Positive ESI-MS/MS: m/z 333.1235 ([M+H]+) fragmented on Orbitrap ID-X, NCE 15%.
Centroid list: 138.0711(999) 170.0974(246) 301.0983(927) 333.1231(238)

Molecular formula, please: C17H17FN2O4. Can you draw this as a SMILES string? COC(CNC(=O)Nc1ccc2c(c1)OCO2)c1cccc(F)c1.
